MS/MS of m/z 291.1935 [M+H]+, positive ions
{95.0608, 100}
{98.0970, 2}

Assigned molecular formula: C14H22N6O
For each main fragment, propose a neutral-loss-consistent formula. 95.0608 C5H7N2+
Which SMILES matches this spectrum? Cn1cc(CNC2CCCCC2n2cc(CO)nn2)cn1
Instrument: Bruker timsTOF Pro 2
Collision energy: 40 eV
CCS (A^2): 171.4
